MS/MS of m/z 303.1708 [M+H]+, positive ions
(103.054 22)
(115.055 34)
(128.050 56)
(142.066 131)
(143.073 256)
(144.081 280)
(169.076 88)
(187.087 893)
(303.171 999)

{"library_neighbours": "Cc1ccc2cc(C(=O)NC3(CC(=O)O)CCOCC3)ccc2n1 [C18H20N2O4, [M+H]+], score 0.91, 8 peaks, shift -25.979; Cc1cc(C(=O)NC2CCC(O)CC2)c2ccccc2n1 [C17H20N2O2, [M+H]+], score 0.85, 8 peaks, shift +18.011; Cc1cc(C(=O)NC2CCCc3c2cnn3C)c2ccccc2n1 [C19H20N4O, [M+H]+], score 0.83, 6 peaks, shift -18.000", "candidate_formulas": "C8H24FN6O3P (+1.2 ppm), C17H22N2O3 (+1.6 ppm), C11H24F2N2O5 (-6.0 ppm), C17H25ClF2 (+7.4 ppm); 21 CHNOPSFCl formulas within 10 ppm", "formula": "C17H22N2O3", "smiles": "COCC(C)(CCO)NC(=O)c1ccc2nc(C)ccc2c1", "instrument": "Bruker timsTOF Pro 2", "collision_energy": "20/40/60 eV combined", "ccs": "178.1"}
